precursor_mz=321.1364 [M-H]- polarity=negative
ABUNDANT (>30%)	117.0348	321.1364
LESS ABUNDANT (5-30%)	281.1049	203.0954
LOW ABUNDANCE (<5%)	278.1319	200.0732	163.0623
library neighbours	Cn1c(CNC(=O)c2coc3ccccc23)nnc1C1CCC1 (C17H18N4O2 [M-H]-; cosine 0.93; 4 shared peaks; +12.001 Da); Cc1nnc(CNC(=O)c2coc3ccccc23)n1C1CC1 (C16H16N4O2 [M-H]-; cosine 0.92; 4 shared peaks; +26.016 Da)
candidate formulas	C18H18N4O2 (+2.2 ppm), C15H22ClF3N2 (+4.1 ppm), C13H24FN2O4P (-6.5 ppm), C14H24ClFN2O3 (-7.1 ppm); 39 CHNOPSFCl formulas within 10 ppm
formula	C18H18N4O2
fragments	281.1049 C15H13N4O2-; 203.0954 C10H11N4O-; 117.0348 C8H5O-
smiles	O=C(NCc1nnc(C2CC2)n1C1CC1)c1coc2ccccc12
instrument	Bruker timsTOF Pro 2
collision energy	stepped 20/40/60 eV
ccs	180.7
